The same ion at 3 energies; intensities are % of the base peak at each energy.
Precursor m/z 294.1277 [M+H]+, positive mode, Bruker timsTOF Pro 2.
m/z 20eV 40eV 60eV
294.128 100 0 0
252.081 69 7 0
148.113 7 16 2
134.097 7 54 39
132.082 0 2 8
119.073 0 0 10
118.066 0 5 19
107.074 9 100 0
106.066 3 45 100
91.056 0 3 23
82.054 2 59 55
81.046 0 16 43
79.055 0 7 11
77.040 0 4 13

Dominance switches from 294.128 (C14H20N3O2S+) to 106.066 (C7H8N+) across the collision energy range.
{"fragments": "252.081 C11H14N3O2S+; 148.113 C10H14N+; 134.097 C9H12N+; 107.074 C7H9N+; 106.066 C7H8N+; 91.056 C7H7+; 82.054 C4H6N2+; 81.046 C4H5N2+", "formula": "C14H19N3O2S", "smiles": "Cc1ccccc1N(C(C)C)S(=O)(=O)c1cnn(C)c1"}
